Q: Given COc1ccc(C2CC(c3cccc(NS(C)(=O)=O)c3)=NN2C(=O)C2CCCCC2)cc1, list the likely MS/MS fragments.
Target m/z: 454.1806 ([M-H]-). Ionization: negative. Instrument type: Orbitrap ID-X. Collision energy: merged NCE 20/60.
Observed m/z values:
| m/z | rel. int. |
|---|---|
| 454.1789 | 100 |
| 195.0218 | 36 |
| 76.9695 | 32 |
| 117.0448 | 22 |
| 334.0184 | 16 |
| 290.0282 | 8 |
| 126.0914 | 7 |
